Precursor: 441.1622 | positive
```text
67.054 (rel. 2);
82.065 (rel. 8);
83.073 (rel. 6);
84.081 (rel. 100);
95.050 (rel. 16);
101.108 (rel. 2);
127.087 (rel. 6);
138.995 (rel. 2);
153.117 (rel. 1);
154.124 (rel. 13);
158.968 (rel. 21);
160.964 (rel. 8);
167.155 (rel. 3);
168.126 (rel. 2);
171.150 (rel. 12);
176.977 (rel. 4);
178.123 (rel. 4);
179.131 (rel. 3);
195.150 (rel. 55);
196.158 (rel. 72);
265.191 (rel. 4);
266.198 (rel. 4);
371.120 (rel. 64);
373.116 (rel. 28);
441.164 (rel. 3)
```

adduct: [M+H]+
candidate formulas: C21H29ClN2O4S (+2.9 ppm), C17H28O13 (+4.4 ppm), C17H25N6O6P (-5.4 ppm), C26H29ClO2S (-6.3 ppm); 237 CHNOPSFCl formulas within 10 ppm
formula: C21H29ClN2O4S
smiles: CC(C)C(=O)N1CCC(NC(=O)C2(S(=O)(=O)c3ccc(Cl)cc3)CCCC2)CC1
name: 1-(4-chlorobenzenesulfonyl)-N-[1-(2-methylpropanoyl)piperidin-4-yl]cyclopentane-1-carboxamide
instrument: Bruker timsTOF Pro 2
collision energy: 40 eV
ccs: 200.3
